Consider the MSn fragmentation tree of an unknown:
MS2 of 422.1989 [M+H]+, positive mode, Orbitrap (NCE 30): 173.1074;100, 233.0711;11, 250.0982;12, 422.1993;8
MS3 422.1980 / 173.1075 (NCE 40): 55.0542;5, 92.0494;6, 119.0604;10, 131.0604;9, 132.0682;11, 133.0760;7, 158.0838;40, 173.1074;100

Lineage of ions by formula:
C26H24N5O+, minus C15H11N3O gives C11H13N2+
Determine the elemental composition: C26H23N5O
What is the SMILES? CC(C)C(NC(=O)c1cc(-c2cccnc2)nc2ccccc12)c1nc2ccccc2[nH]1
